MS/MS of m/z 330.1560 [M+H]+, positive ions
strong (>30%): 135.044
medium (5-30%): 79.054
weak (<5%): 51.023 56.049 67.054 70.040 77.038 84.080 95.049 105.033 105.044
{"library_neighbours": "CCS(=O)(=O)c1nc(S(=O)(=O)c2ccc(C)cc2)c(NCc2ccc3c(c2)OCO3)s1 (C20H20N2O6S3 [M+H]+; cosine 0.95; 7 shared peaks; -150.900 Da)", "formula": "C16H19N5O3", "precursor_ion": "C16H20N5O3+", "rdbe": "10", "smiles": "C1(n2nccn2)CCN(C(=O)NCc2ccc3c(c2)OCO3)CC1", "instrument": "Orbitrap ID-X", "collision_energy": "NCE 60%"}
